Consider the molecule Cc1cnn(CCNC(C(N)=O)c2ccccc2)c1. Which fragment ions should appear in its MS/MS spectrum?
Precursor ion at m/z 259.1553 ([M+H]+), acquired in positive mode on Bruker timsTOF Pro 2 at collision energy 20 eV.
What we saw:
214.1344 100 C13H16N3+
132.0814 62 C9H10N+
177.1031 23 C10H13N2O+
259.1564 22 C14H19N4O+
106.0664 15 C7H8N+
134.0615 8 C8H8NO+
105.0710 5 C8H9+
126.1038 3 C6H12N3+
CCS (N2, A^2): 159.6
